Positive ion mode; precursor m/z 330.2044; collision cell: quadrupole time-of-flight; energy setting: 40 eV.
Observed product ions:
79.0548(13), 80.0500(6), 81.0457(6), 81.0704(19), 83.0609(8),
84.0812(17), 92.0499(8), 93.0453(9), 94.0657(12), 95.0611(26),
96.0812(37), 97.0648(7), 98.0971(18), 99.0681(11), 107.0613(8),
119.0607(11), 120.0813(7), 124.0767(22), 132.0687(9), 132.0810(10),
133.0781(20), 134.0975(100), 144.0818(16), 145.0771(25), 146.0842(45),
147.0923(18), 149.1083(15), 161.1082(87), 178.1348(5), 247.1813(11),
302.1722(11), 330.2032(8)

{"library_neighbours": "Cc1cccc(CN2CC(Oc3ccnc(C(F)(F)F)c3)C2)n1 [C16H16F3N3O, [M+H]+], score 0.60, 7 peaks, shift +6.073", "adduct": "[M+H]+", "candidate_formulas": "C13H24FN7O2 (-1.3 ppm), C15H27F4NO2 (-2.0 ppm), C16H23N7O (+2.2 ppm), C10H28ClN7O3 (+8.8 ppm); 23 CHNOPSFCl formulas within 10 ppm", "formula": "C16H23N7O", "groups": "amide; pyrrolidine", "smiles": "CC1CC(CNC(=O)CC2CCC2)CN1c1ccc2nnnn2n1"}
